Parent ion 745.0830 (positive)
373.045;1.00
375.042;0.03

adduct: [2M+H]+
neutral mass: 372.0369
formula: C15H17ClN2O3S2
instrument: Bruker timsTOF Pro 2
collision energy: 20 eV
ccs: 247.4
